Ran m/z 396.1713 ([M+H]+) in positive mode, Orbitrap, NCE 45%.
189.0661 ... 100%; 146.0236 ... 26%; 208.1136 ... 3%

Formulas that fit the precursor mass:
C19H26ClF4NO (+0.3 ppm), C22H22FN3O3 (-1.3 ppm), C23H26NO3P (-2.5 ppm), C11H24F3N5O7 (+3.1 ppm); 49 CHNOPSFCl formulas within 5 ppm
Which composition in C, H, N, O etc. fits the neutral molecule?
C22H22FN3O3
What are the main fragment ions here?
189.0661 C10H9N2O2+, 146.0236 C8H4NO2+
Q: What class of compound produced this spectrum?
Carbonyl compounds
2D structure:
O=C(c1ccc(F)cc1)C1CCN(CCn2c(=O)[nH]c3ccccc3c2=O)CC1
Compound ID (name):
Ketanserin
